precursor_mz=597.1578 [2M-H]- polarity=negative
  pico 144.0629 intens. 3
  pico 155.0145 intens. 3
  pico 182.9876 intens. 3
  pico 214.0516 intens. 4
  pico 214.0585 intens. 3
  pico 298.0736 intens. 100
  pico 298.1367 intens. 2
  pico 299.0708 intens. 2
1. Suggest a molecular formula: C13H17NO5S
2. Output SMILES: N1(S(=O)(=O)Cc2ccccc2)CCOC(CC(=O)O)C1
3. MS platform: Bruker timsTOF Pro 2
4. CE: 20 eV
5. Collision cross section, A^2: 228.4
